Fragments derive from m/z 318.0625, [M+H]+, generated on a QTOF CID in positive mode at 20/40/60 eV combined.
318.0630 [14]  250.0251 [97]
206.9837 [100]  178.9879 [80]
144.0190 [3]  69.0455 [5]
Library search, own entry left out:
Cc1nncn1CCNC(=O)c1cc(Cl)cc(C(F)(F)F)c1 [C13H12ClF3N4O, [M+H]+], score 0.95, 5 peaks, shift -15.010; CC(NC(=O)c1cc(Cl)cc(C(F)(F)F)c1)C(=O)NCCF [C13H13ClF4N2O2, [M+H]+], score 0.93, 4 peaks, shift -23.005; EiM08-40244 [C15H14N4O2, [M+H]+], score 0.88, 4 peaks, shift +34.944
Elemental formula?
C13H11ClF3N3O
For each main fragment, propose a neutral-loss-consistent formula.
250.0251 C10H8ClF3NO+; 206.9837 C8H3ClF3O+; 178.9879 C7H3ClF3+
Deduced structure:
O=C(NCCn1ccnc1)c1cc(Cl)cc(C(F)(F)F)c1
